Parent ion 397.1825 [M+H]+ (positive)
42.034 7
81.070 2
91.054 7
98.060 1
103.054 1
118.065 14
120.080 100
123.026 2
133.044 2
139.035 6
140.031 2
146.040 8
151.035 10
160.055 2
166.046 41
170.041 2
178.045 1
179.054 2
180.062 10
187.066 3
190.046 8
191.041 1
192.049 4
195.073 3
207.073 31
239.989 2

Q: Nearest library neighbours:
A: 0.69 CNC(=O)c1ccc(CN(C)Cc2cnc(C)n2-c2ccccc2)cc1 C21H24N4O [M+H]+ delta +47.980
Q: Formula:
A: C22H22F2N4O
Q: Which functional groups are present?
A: lactam; aniline nitrogen; benzene ring; pyrazole; aryl fluoride
Q: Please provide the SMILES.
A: Cn1cc(CNc2cccc(CN3CCCC3=O)c2)c(-c2cc(F)ccc2F)n1
Q: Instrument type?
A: Orbitrap ID-X
Q: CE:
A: NCE 60
